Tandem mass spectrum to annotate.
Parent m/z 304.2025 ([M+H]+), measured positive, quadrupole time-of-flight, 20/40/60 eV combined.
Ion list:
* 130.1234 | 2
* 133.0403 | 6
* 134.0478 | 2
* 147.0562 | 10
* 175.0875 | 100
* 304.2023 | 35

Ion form [M+H]+; neutral M computed as 304.2025 - 1.0073 = 303.1952.
Formula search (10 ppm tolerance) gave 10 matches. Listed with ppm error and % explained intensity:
C17H25N3O2 +1.8 ppm, 100%
C14H26FN3O3 -2.0 ppm, 2%
C12H26ClN7 +4.6 ppm, 97%
C10H22FN9O +6.9 ppm, 3%
Anyone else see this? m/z 130.1234 fits C7H16NO+ from C17H25N3O2 but nothing from C12H26ClN7.
Looks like C17H25N3O2 is the answer: fragments fit, +1.8 ppm, RDBE 7.
The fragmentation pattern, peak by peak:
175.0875 C10H11N2O+, loss of C7H15NO
147.0562 C8H7N2O+, loss of C9H19NO
133.0403 C7H5N2O+, loss of C10H21NO
Fragment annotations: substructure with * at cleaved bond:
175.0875 *C(=O)Nc1cnc2c(c1)CCCC2
Best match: CCC1(C)CN(C(=O)Nc2cnc3c(c2)CCCC3)CCO1 [C17H25N3O2]
